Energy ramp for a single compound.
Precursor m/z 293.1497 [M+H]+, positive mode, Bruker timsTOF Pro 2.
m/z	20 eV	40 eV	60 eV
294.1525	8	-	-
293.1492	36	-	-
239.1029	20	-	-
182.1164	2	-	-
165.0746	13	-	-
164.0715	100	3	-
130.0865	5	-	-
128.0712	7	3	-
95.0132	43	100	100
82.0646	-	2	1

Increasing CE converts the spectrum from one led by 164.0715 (C9H10NO2+) to one led by 95.0132 (C5H3O2+).
{"fragments": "239.1029 C11H15N2O4+; 164.0715 C9H10NO2+; 95.0132 C5H3O2+", "formula": "C15H20N2O4", "name": "2-[(cyclopropylmethyl)[3-(furan-3-amido)cyclobutyl]amino]acetic acid", "smiles": "O=C(O)CN(CC1CC1)C1CC(NC(=O)c2ccoc2)C1"}
